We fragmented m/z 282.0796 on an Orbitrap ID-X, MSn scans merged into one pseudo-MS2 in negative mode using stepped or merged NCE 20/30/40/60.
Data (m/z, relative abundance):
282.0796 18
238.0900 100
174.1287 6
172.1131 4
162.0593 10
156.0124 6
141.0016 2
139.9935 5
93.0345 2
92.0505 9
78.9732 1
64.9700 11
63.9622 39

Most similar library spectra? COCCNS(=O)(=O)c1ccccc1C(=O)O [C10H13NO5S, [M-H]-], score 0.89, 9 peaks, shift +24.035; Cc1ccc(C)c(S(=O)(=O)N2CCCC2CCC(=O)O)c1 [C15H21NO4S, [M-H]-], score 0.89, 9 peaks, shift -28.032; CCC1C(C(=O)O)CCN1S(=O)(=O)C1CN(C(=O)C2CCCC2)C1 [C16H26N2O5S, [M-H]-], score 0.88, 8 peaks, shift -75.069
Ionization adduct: [M-H]-
Suggest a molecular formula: C13H17NO4S
Assign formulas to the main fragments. 238.0900 C12H16NO2S-, 162.0593 C6H12NO2S-, 156.0124 C6H6NO2S-, 139.9935 C6H4O2S-, 64.9700 HO2S-, 63.9622 O2S-
Neutral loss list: CO2 (carbon dioxide) to 238.0900
Rings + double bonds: 6
Which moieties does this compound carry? carboxylic acid, sulfonamide, benzene ring
Give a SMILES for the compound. OC(=O)c1ccc(S(=O)(=O)NC2CCCCC2)cc1
Name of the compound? 4-(cyclohexylsulfamoyl)benzoic acid
